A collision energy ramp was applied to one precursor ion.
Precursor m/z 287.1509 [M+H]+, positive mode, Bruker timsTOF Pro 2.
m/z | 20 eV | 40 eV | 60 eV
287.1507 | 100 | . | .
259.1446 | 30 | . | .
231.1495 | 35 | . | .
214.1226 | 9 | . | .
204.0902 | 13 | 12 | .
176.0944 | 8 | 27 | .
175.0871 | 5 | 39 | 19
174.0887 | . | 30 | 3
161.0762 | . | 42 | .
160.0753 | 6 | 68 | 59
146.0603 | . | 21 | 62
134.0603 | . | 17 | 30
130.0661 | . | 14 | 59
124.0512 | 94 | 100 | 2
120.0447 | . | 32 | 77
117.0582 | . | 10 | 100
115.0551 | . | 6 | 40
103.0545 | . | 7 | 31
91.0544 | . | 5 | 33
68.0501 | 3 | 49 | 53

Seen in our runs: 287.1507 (C15H19N4O2+) tops the low-energy scan, 117.0582 (C8H7N+) tops the high-energy scan.
- Predicted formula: C15H18N4O2
- Structure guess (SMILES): Cc1c(C(=O)N2CC(C)(C)Oc3ccccc32)nnn1C
- Name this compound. 4-(1,5-dimethyl-1H-1,2,3-triazole-4-carbonyl)-2,2-dimethyl-3,4-dihydro-2H-1,4-benzoxazine
